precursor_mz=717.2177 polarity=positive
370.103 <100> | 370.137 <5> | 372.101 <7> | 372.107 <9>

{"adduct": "[2M+Na]+", "formula": "C16H18ClN5O2", "instrument": "Bruker timsTOF Pro 2", "collision_energy": "40 eV", "ccs": "245.9"}
